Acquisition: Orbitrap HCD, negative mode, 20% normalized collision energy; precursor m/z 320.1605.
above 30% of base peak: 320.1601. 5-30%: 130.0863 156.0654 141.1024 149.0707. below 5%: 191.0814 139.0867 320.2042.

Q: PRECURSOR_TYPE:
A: [M-H]-
Q: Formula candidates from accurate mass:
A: C9H20FN9O3 (+1.4 ppm), C7H22F3N9S (+2.1 ppm), C16H23N3O4 (-3.4 ppm), C12H19N9O2 (+5.0 ppm); 13 CHNOPSFCl formulas within 5 ppm
Q: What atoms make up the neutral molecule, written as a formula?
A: C16H23N3O4
Q: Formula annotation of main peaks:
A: 191.0814 C10H11N2O2-; 156.0654 C7H10NO3-; 149.0707 C8H9N2O-; 130.0863 C6H12NO2-
Q: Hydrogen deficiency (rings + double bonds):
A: 7
Q: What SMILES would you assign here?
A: CCC(C)C(NC(=O)Cn1nc2c(cc1=O)CCCC2)C(=O)O
